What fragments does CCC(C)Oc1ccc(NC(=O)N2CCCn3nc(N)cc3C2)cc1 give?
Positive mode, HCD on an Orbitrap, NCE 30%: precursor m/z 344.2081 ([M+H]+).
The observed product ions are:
110.071 (100, C5H8N3+), 153.114 (52, C7H13N4+), 179.093 (26, C8H11N4O+), 124.087 (16, C6H10N3+), 344.209 (13, C18H26N5O2+), 70.065 (11, C4H8N+), 98.071 (7, C4H8N3+), 136.087 (6, C7H10N3+), 288.146 (2, C14H18N5O2+)
